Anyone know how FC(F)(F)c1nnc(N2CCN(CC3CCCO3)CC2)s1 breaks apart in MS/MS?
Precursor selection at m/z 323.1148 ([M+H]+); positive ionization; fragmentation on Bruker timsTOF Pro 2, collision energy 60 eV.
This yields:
224.0274 : 7, 222.0315 : 100, 198.0125 : 7, 196.0159 : 95, 169.0049 : 32
152.9734 : 29, 148.9988 : 10, 127.0330 : 12, 108.0815 : 7, 100.0213 : 17
94.0650 : 13, 86.0058 : 30, 85.0650 : 13, 82.0650 : 28, 80.0496 : 26
74.0062 : 10, 71.9899 : 12, 68.0494 : 7, 67.0540 : 17, 67.0418 : 9
